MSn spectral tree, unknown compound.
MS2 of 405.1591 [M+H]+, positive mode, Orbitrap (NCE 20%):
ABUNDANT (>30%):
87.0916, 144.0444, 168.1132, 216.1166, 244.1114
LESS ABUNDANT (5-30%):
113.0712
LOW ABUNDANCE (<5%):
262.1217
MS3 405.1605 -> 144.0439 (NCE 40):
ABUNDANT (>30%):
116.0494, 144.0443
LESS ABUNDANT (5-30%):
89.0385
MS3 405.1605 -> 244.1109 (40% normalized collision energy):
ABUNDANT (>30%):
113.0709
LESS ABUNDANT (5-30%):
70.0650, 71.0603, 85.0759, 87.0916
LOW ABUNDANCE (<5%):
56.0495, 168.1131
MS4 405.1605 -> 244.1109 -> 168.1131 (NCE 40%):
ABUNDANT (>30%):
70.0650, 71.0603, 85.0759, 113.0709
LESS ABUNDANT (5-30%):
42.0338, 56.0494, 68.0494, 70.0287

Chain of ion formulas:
C19H25N4O4S+ -(C9H7NO2)-> C10H18N3O2S+ -(C2H4OS)-> C8H14N3O+
1. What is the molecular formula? C19H24N4O4S
2. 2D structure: CSCCC(NC(=O)N1CCN(C(=O)c2c[nH]c3ccccc23)CC1)C(=O)O
